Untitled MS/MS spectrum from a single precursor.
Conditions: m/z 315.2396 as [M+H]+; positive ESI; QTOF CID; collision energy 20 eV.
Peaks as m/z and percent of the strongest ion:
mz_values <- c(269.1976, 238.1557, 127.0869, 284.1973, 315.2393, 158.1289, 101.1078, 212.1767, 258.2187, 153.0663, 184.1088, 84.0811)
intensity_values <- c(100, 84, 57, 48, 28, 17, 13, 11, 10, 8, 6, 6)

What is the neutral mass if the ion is [M+H]+? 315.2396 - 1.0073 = 314.2323 Da.
Entry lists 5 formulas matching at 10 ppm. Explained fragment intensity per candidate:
C15H30N4O3 +1.7 ppm, 75%
C13H27FN8 -6.2 ppm, 5%
C15H30F4N2 -7.0 ppm, 4%
C13H29F3N4O +9.5 ppm, 31%
With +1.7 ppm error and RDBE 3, C15H30N4O3 fits the fragments better than the alternatives.
Here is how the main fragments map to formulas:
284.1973 C14H26N3O3+, loss of methylamine (CH5N)
269.1976 C13H25N4O2+, loss of ethanol (C2H6O)
258.2187 C13H28N3O2+, loss of C2H3NO
238.1557 C12H20N3O2+, loss of C3H11NO
212.1767 C11H22N3O+, loss of C4H9NO2
158.1289 C7H16N3O+, loss of C8H15NO2
153.0663 C7H9N2O2+, loss of C8H22N2O
127.0869 C6H11N2O+, loss of C9H20N2O2
101.1078 C5H13N2+, loss of C10H18N2O3
Candidate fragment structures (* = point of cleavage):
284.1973 *C(=O)NC1CCN(C(=O)NCC(CCC)OCC)CC1
269.1976 *C(CCC)CNC(=O)N1CCC(NC(=O)NC)CC1
258.2187 *NC1CCN(C(=O)NCC(CCC)OCC)CC1
238.1557 *C(=O)NC1CCN(C(=O)NCC(*)CCC)CC1
Note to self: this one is CCCC(CNC(=O)N1CCC(NC(=O)NC)CC1)OCC, C15H30N4O3.
